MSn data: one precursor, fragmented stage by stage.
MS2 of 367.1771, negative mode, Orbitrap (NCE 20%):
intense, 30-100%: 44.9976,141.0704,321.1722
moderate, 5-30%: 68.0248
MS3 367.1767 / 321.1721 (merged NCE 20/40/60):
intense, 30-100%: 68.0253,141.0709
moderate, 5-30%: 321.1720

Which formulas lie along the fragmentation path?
C20H23N4O3-, minus CH2O2 gives C19H21N4O-
1. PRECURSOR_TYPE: [M+HCOO]-
2. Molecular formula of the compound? C19H22N4O
3. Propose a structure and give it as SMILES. CC(C)C(Cn1ccnn1)NC(=O)Cc1cccc2ccccc12
